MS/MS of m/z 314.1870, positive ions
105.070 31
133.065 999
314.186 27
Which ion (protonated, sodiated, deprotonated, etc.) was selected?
[M+H]+
Predicted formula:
C18H23N3O2
Q: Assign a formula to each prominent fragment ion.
133.065 C9H9O+; 105.070 C8H9+
Count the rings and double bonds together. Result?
9
Which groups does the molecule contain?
amide; benzene ring
Please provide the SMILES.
Cc1cc(C)cc(C(=O)NC(c2nc(C3CC3)no2)C(C)C)c1
Record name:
N-[1-(3-cyclopropyl-1,2,4-oxadiazol-5-yl)-2-methylpropyl]-3,5-dimethylbenzamide
MS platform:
Bruker timsTOF Pro 2
CE:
20 eV
Collision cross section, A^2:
181.2
